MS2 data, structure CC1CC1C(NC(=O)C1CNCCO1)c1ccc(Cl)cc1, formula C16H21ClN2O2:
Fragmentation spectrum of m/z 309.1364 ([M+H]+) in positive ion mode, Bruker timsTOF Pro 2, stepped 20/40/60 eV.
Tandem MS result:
86.060 61 C4H8NO+
125.016 36 C7H6Cl+
128.062 25 C10H8+
129.070 61 C10H9+
143.086 27 C11H11+
144.094 56 C11H12+
151.031 27 C9H8Cl+
179.062 95 C11H12Cl+
196.090 20 C11H15ClN+
309.137 100 C16H22ClN2O2+
Collision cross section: 172.1
